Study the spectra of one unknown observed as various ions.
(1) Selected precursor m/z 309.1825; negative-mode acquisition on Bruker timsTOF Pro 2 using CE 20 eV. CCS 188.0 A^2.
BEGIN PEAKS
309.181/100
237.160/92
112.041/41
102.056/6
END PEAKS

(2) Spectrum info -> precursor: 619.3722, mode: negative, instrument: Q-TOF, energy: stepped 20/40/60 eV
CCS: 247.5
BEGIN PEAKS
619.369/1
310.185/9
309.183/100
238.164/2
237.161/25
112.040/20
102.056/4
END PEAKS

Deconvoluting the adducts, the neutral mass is 310.1898 from 309.1825 as [M-H]-, 310.1897 from 619.3722 as [2M-H]-.
Which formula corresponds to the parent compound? C16H26N2O4
Which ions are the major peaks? from the [M-H]- precursor, 237.160 C13H21N2O2-, 112.041 C5H6NO2-, 102.056 C4H8NO2-
Tentative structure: CC1CCC(N2CC(C(=O)N(C)CCC(=O)O)CC2=O)CC1
